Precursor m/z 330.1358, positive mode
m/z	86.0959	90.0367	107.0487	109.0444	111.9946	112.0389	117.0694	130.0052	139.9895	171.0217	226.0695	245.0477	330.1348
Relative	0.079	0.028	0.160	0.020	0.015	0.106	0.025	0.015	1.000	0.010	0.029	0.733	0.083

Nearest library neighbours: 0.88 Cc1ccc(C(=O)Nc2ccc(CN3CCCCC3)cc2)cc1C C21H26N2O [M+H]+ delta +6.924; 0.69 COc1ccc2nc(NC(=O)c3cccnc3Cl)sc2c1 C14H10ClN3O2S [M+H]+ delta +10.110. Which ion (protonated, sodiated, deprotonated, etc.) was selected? [M+H]+. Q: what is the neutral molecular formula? C18H20ClN3O. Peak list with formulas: 245.0477 C13H10ClN2O+, 139.9895 C6H3ClNO+, 86.0959 C5H12N+. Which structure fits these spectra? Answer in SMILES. O=C(Nc1ccc(CN2CCCCC2)cc1)c1cccnc1Cl. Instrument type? Orbitrap ID-X. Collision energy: NCE 20/30/60 merged.
